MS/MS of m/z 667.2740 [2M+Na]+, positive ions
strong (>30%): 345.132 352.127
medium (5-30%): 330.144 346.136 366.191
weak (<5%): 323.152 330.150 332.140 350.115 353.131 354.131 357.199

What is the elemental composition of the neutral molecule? C18H18N4O2. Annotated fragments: 345.132 C18H18N4NaO2+. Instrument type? Bruker timsTOF Pro 2. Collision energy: 20 eV. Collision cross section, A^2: 244.2.
